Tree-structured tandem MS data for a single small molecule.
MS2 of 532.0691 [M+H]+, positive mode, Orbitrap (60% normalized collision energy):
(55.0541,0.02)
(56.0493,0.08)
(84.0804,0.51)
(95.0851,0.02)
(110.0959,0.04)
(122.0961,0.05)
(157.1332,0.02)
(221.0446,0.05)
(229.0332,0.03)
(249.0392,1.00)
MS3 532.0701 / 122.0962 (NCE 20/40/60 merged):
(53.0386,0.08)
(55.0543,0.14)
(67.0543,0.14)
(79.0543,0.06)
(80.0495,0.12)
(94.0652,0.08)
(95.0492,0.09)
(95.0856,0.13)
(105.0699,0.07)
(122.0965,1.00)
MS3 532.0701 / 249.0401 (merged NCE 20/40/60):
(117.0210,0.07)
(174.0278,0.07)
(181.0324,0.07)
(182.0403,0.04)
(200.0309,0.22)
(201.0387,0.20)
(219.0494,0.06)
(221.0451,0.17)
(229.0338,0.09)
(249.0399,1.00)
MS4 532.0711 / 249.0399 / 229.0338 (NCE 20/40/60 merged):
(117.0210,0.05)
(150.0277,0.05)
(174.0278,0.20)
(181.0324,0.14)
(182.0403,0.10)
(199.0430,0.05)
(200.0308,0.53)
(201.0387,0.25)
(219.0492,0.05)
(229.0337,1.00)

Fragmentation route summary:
C21H22F3IN3O2+, minus C13H10F3IN2O2 gives C8H12N+
C21H22F3IN3O2+, minus C8H16IN2O gives C13H6F3NO+, minus FH gives C13H5F2NO+
Based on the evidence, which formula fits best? C21H21F3IN3O2. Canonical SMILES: Fc1cc(I)ccc1Nc1c(C(=O)N2CC(O)(C3CCCCN3)C2)ccc(F)c1F. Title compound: Cobimetinib.
